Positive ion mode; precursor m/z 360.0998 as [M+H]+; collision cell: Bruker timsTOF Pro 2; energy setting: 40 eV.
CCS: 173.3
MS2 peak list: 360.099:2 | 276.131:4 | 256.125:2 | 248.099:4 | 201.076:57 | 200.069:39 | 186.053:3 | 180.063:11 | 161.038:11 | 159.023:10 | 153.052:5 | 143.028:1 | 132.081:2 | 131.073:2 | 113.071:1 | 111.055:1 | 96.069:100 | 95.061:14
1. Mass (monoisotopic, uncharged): 359.0915
2. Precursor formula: C15H17F3N3O2S+
3. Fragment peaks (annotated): 200.069 C10H9F3N+; 96.069 C5H8N2+; 95.061 C5H7N2+
4. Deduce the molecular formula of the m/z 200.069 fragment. C10H9F3N+
5. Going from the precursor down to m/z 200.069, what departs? C5H8N2O2S
6. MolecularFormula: C15H16F3N3O2S
7. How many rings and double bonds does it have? 8
8. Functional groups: aniline nitrogen, sulfonamide, benzene ring, pyrazole, trifluoromethyl
9. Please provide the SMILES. Cc1c(S(=O)(=O)N2CCCc3c2cccc3C(F)(F)F)cnn1C
10. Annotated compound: 1-[(1,5-dimethyl-1H-pyrazol-4-yl)sulfonyl]-5-(trifluoromethyl)-1,2,3,4-tetrahydroquinoline
